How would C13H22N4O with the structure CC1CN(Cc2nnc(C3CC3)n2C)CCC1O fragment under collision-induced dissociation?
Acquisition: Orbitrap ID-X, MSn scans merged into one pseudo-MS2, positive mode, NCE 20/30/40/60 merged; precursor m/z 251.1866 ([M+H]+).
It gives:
41.0386 13
42.0339 14
43.0179 5
43.0291 3
44.0495 45
57.0698 19
58.0651 5
65.0385 4
67.0542 10
84.0807 27
94.0651 3
110.0964 11
124.0869 17
128.1069 100
140.0816 5
251.1867 11
